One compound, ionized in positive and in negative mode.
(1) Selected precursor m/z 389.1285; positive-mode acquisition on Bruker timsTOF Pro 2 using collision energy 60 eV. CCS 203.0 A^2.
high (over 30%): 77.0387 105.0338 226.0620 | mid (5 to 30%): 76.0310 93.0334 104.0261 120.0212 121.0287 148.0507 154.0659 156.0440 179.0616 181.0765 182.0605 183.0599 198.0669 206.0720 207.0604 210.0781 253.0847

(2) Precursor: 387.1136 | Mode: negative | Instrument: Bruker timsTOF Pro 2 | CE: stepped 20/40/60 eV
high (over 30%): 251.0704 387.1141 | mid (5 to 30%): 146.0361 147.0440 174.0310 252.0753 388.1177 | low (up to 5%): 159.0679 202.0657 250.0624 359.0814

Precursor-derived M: 388.1212 from 389.1285 as [M+H]+; 388.1209 from 387.1136 as [M-H]-.
{"formula": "C18H20N4O4S", "fragments": "from the [M+H]+ precursor, 206.0720 C13H8N3+; 183.0599 C8H11N2OS+; 105.0338 C7H5O+; 77.0387 C6H5+; 76.0310 C6H4+", "smiles": "CCN(CC)S(=O)(=O)c1cccc(C(=O)Nc2ccc3[nH]c(=O)[nH]c3c2)c1"}
